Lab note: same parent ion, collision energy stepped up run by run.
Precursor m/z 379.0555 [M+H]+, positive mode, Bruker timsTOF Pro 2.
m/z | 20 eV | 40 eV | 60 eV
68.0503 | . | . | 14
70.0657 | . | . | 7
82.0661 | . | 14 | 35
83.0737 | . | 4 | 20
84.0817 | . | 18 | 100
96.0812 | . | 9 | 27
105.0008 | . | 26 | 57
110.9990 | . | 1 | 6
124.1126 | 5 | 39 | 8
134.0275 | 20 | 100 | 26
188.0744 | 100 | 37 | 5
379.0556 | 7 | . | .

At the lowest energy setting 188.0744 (C8H14NO2S+) is the base peak; at the highest, 84.0817 (C5H10N+) is.
{"fragments": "188.0744 C8H14NO2S+, 134.0275 C4H8NO2S+, 105.0008 C3H5O2S+, 84.0817 C5H10N+, 83.0737 C5H9N+, 82.0661 C5H8N+, 68.0503 C4H6N+", "formula": "C14H19ClN2O4S2", "smiles": "O=S(=O)(NC1CCCN(S(=O)(=O)C2CC2)C1)c1ccccc1Cl"}
